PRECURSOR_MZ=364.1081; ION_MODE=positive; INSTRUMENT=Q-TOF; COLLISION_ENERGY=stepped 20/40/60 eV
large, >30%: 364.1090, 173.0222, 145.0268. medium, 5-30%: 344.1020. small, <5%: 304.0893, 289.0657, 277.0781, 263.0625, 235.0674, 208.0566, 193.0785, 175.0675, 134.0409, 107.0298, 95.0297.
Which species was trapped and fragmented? [M+H]+. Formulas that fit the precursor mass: C18H13F4N3O (+3.7 ppm), C10H18ClN9O2S (+4.3 ppm), C16H10FN9O (+4.4 ppm), C11H21Cl2F2N5O2 (-8.8 ppm); 107 CHNOPSFCl formulas within 10 ppm. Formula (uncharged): C18H13F4N3O. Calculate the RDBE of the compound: 12. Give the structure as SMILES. Cc1cc(NC(=O)c2ccccc2C(F)(F)F)n(-c2ccccc2F)n1.
